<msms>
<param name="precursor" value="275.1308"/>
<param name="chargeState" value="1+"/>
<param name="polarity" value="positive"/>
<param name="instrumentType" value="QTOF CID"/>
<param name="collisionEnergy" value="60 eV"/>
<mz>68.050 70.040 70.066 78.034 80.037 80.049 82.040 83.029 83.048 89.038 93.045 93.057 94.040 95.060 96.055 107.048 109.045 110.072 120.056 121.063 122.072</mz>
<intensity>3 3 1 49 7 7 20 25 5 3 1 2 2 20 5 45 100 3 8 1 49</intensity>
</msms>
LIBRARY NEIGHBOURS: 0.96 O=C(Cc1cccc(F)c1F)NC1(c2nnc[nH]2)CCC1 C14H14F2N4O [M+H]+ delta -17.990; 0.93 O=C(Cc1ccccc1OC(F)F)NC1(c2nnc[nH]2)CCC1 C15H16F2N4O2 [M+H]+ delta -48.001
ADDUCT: [M+H]+
NEUTRAL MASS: 274.1230
FORMULA: C14H15FN4O
RDBE: 9
SMILES: O=C(Cc1ccc(F)cc1)NC1(c2nnc[nH]2)CCC1
